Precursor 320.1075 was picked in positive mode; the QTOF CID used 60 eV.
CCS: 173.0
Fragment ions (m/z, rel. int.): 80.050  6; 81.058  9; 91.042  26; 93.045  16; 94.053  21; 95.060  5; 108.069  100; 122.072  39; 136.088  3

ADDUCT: [M+H]+
FORMULA: C15H17N3O3S
SMILES: CN(C)c1cccc(NS(=O)(=O)c2ccc3c(c2)CCO3)n1
NAME: N-[6-(dimethylamino)pyridin-2-yl]-2,3-dihydro-1-benzofuran-5-sulfonamide
